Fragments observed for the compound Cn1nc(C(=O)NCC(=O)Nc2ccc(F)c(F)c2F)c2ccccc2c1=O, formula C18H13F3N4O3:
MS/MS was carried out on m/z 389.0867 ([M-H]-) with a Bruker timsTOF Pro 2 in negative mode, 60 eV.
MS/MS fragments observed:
| m/z | rel. int. | ion |
|---|---|---|
| 86.004 | 9 |  |
| 102.035 | 100 |  |
| 106.010 | 19 | C6HFN- |
| 126.015 | 4 | C6H2F2N- |
| 134.004 | 2 | C7HFNO- |
| 146.022 | 54 | C6H3F3N- |
| 154.011 | 79 | C7H2F2NO- |
| 156.033 | 12 | C9H4N2O- |
| 181.022 | 6 | C8H3F2N2O- |
| 183.047 | 2 |  |
